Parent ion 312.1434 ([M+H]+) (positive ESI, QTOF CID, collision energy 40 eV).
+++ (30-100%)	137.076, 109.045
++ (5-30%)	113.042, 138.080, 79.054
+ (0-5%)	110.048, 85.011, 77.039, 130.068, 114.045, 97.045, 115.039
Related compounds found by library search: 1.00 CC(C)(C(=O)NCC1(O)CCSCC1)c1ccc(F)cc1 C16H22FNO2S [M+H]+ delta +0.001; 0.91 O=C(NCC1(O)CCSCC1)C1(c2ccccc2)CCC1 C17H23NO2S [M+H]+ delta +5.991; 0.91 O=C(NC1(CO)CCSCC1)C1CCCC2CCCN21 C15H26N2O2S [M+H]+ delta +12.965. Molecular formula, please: C16H22FNO2S. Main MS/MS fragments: 137.076 C9H10F+, 113.042 C6H9S+, 109.045 C7H6F+. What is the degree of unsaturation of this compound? 6. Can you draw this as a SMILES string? CC(C)(C(=O)NCC1(O)CCSCC1)c1cccc(F)c1.
